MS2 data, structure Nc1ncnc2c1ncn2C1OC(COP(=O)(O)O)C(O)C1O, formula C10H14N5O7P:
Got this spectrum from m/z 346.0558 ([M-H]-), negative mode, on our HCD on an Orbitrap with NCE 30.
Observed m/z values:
m/e	rel_int	assignment
78.9585	1000	O3P-
96.9691	374	H2O4P-
134.0466	116	C5H4N5-
138.9796	23	C2H4O5P-
150.9796	55	C3H4O5P-
192.9898	27
211.0005	38	C5H8O7P-
346.0541	112
